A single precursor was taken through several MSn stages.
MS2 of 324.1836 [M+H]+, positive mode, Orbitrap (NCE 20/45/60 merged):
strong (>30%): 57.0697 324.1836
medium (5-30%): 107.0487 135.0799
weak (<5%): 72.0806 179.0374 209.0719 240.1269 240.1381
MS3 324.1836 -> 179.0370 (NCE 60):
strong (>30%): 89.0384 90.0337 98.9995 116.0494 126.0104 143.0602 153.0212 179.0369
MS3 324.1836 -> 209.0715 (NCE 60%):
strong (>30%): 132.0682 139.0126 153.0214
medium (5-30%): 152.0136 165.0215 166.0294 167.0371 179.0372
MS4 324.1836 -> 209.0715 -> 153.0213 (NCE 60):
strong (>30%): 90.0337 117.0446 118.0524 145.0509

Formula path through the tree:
C17H27ClN3O+ -(C8H19NO)-> C9H8ClN2+
FORMULA: C17H26ClN3O
SMILES: CCN1CCN(c2c(Cl)cccc2NC(=O)C(C)(C)C)CC1
NAME: N-[3-chloro-2-(4-ethylpiperazin-1-yl)phenyl]-2,2-dimethylpropanamide
